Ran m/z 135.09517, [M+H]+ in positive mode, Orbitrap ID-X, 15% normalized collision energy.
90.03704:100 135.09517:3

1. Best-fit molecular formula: C5H14N2S
2. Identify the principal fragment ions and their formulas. 90.03704 C3H8NS+
3. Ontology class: Organonitrogen compounds / Amines
4. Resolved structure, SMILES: NCCCNCCS
